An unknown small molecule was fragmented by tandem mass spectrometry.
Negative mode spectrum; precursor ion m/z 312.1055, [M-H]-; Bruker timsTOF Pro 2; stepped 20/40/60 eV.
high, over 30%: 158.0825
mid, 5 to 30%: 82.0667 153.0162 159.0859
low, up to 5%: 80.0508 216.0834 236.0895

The [M-H]- assignment implies a neutral mass of 312.1055 + 1.0073 = 313.1128 Da.
Note: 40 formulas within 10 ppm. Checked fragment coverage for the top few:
C15H17F2NO4 +0.7 ppm, 100%
C10H23N3O4S2 -0.7 ppm, 100%
C10H15N7O5 -2.2 ppm, 100%
Fragments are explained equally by C15H17F2NO4 and C10H15N7O5; identified formula C15H17F2NO4 (+0.7 ppm, RDBE 7).
Can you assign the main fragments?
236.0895 C13H12F2NO-, loss of C2H4O3
216.0834 C13H11FNO-, loss of C2H5FO3
158.0825 C7H12NO3-, loss of C8H4F2O
153.0162 C8H3F2O-, loss of C7H13NO3
82.0667 C5H8N-, loss of C10H8F2O4
Compound: N1(C(=O)Cc2c(F)cccc2F)CCCC1(COC)C(=O)O; Formula: C15H17F2NO4
